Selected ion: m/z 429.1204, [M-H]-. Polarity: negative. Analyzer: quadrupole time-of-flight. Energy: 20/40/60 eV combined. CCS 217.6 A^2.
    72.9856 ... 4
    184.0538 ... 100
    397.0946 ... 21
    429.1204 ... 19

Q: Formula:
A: C18H21F3N4O3S
Q: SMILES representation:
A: COCC(NC(=O)Nc1nnc(C2CCOCC2)s1)c1cccc(C(F)(F)F)c1
